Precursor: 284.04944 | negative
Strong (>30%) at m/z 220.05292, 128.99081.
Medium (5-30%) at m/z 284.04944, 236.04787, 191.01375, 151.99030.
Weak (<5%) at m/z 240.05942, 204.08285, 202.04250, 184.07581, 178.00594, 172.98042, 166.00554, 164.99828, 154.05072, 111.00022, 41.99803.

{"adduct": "[M-H]-", "neutral_mass": "285.0568", "candidate_formulas": "C13H13ClFNO3 (-0.3 ppm), C11H15ClF3NS (+0.5 ppm), C8H14Cl2FN5O (+2.7 ppm); 20 CHNOPSFCl formulas within 5 ppm", "formula": "C13H13ClFNO3", "fragments": "236.04787 C12H11ClNO2-; 220.05292 C12H11ClNO-; 178.00594 C9H5ClNO-; 151.99030 C7H3ClNO-; 128.99081 C6H3ClF-", "name": "1-(5-chloro-2-fluorobenzamido)cyclopentane-1-carboxylic acid", "smiles": "O=C(NC1(C(=O)O)CCCC1)c1cc(Cl)ccc1F", "instrument": "Orbitrap ID-X", "collision_energy": "30% (normalized)"}
